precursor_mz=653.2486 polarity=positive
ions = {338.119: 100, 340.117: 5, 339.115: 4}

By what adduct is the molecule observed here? [2M+Na]+. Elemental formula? C18H21NO2S. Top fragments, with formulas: 338.119 C18H21NNaO2S+. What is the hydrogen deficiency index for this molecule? 9. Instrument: Bruker timsTOF Pro 2. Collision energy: 40 eV. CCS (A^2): 242.7.
